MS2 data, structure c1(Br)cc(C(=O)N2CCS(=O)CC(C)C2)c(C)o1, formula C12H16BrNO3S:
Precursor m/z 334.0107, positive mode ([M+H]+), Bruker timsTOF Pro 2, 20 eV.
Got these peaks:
- HIGH: 186.939	334.010
- MID: 101.042	130.069	174.059	258.012	316.000
Ion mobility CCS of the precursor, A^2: 162.1
